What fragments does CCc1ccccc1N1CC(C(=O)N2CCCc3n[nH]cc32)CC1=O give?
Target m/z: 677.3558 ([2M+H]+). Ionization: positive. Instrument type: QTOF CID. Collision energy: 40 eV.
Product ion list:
339.182;100 [C19H23N4O2+] 206.093;52 [C10H12N3O2+] 178.099;5 [C9H12N3O+] 134.097;23 [C9H12N+]
CCS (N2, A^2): 256.6
